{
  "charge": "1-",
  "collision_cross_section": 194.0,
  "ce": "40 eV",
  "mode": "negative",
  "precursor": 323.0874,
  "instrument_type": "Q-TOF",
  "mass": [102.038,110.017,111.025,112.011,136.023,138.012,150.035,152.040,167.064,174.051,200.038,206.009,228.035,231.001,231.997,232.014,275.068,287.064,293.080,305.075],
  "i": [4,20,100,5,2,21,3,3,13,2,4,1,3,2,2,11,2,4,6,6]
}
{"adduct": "[M-H]-", "candidate_formulas": "C15H17FN2O3S (+0.9 ppm), C11H21F4O2PS (+3.3 ppm), C20H14F2O2 (-4.7 ppm), C11H13FN8OS (+9.2 ppm); 73 CHNOPSFCl formulas within 10 ppm", "formula": "C15H17FN2O3S", "fragments": "305.075 C15H14FN2O2S-, 287.064 C15H12FN2OS-, 138.012 C7H3FO2-, 111.025 C6H4FO-, 110.017 C6H3FO-", "neutral_losses": "H2O (water) to 305.075; H4O2 (two waters) to 287.064", "smiles": "CC(C)c1nc(C(CO)NC(=O)c2ccc(O)c(F)c2)cs1"}
